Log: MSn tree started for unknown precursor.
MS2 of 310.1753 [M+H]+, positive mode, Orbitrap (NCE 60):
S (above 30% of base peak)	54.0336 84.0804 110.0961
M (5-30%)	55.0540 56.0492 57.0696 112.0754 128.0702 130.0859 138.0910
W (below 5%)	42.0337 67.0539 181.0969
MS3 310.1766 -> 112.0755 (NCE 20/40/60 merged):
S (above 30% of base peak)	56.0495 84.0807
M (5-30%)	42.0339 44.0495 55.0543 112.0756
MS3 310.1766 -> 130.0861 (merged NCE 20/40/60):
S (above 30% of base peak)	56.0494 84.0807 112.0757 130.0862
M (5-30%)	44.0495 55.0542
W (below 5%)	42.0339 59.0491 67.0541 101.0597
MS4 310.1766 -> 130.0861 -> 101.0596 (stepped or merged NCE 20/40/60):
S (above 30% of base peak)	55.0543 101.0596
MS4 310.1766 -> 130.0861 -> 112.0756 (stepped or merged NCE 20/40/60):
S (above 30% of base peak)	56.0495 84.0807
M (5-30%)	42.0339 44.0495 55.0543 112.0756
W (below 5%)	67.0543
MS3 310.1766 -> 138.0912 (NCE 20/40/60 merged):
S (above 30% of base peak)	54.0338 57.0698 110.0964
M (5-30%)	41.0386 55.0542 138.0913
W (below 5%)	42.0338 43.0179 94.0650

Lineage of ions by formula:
C15H24N3O4+ -(C9H14N2O3)-> C6H10NO+
C15H24N3O4+ -(C9H12N2O2)-> C6H12NO2+ -(CH3N)-> C5H9O2+
C15H24N3O4+ -(C9H12N2O2)-> C6H12NO2+ -(H2O)-> C6H10NO+
C15H24N3O4+ -(C7H12N2O3)-> C8H12NO+
Formula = C15H23N3O4
Smiles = CC(C)(C)c1coc(CNC(=O)N2CCCC(C(=O)O)C2)n1
